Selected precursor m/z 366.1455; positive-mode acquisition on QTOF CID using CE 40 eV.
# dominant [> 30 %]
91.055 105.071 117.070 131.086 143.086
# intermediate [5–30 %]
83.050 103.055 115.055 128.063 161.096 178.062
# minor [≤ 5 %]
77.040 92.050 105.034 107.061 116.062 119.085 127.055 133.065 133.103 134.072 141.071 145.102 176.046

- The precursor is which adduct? [M+H]+
- MolecularFormula: C20H19N3O4
- Candidate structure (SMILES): O=C(Nc1ccc(-c2noc(=O)[nH]2)cc1)C1(c2ccccc2)CCOCC1
